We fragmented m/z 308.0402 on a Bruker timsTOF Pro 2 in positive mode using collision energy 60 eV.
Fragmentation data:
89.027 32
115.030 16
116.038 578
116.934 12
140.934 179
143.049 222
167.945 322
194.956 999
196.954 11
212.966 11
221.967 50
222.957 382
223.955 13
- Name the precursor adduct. [M+H]+
- Molecule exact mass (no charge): 307.0320
- So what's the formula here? C13H14BrN3O
- Rings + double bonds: 8
- Substructure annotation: amide; benzene ring; imidazole; aryl bromide
- SMILES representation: c12cc(Br)cc(C(=O)NCC3CCC3)c1nc[nH]2
